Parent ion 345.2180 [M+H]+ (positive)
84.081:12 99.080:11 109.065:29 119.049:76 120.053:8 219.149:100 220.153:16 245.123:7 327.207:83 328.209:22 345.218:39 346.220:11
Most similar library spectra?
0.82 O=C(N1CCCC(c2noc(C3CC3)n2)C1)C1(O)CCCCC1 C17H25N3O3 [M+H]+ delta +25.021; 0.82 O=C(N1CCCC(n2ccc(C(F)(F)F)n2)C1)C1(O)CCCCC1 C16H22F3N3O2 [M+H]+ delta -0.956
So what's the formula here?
C20H28N2O3
Total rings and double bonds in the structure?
8
Elucidated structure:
Cc1ccccc1C(=O)NC1CCN(C(=O)C2(O)CCCCC2)CC1
What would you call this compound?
N-[1-(1-hydroxycyclohexanecarbonyl)piperidin-4-yl]-2-methylbenzamide
Instrument:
Bruker timsTOF Pro 2
Which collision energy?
20 eV
Collision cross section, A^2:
187.9
